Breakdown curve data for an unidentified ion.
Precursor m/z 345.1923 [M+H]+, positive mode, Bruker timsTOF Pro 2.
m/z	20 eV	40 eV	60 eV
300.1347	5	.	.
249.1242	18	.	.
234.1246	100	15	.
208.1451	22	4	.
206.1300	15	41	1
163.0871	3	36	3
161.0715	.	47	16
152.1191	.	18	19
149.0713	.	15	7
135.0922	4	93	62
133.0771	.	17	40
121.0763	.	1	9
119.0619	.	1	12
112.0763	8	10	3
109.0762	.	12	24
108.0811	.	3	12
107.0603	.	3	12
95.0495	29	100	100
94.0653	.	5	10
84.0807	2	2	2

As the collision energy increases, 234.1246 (C12H16N3O2+) gives way to 95.0495 (C6H7O+) as the dominant ion.
{"fragments": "249.1242 C13H17N2O3+, 234.1246 C12H16N3O2+, 208.1451 C11H18N3O+, 206.1300 C11H16N3O+, 163.0871 C9H11N2O+, 161.0715 C9H9N2O+, 152.1191 C8H14N3+, 149.0713 C8H9N2O+", "formula": "C18H24N4O3", "smiles": "CCN1C(=O)CC(C(=O)NCc2occc2C)C1c1cnn(C)c1C", "name": "(2S,3S)-2-(1,5-dimethyl-1H-pyrazol-4-yl)-1-ethyl-N-[(3-methylfuran-2-yl)methyl]-5-oxopyrrolidine-3-carboxamide"}
